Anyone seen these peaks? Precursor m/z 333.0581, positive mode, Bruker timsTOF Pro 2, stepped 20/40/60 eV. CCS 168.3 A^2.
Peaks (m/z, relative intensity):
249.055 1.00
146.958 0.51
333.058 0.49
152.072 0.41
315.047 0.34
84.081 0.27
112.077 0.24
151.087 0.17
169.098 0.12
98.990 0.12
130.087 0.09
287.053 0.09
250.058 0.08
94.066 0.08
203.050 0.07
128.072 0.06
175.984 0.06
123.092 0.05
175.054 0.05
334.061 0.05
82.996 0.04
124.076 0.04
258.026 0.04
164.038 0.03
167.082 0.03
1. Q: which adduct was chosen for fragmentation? [M+H]+
2. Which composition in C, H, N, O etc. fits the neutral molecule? C12H16N2O5S2
3. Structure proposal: O=C(O)C1CCCN(C(=O)CNS(=O)(=O)c2cccs2)C1
